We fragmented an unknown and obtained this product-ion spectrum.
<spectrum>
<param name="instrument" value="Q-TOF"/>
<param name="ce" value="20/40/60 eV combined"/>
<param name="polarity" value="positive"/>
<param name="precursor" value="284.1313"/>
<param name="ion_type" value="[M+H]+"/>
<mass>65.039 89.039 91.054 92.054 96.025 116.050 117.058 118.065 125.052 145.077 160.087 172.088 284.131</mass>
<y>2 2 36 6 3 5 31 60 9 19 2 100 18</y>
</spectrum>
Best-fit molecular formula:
C15H14FN5
Please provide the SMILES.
Cc1cc(CNc2ccc(F)cn2)ccc1-n1cncn1
